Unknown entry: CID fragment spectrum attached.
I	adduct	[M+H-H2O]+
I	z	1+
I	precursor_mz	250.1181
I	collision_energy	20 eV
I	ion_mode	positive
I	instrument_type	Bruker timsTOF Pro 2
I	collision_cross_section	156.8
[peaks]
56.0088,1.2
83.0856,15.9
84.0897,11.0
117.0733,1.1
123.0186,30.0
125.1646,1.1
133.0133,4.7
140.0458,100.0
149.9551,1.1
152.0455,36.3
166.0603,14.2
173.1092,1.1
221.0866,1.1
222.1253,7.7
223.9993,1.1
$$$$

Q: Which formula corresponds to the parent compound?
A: C12H17N3O4
Q: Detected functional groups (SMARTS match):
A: carboxylic acid; amide
Q: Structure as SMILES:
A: CCC(CC)(CNC(=O)c1ccc(=O)[nH]n1)C(=O)O
